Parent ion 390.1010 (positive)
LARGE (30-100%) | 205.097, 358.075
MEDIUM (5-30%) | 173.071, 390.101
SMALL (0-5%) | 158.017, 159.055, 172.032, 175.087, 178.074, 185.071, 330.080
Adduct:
[M+H]+
Possible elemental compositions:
C19H17ClFN3O3 (-1.3 ppm), C13H20F4N3O2PS (-3.3 ppm), C12H23Cl2FN5O2P (-3.4 ppm); 75 CHNOPSFCl formulas within 5 ppm
Which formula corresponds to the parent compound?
C19H17ClFN3O3
Precursor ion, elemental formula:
C19H18ClFN3O3+
Structure, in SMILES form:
COCc1nc2cc(NC3CCN(c4ccc(F)c(Cl)c4)C3=O)ccc2o1
Name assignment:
1-(3-chloro-4-fluorophenyl)-3-{[2-(methoxymethyl)-1,3-benzoxazol-5-yl]amino}pyrrolidin-2-one
Which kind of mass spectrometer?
Orbitrap ID-X
Which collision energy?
NCE 20
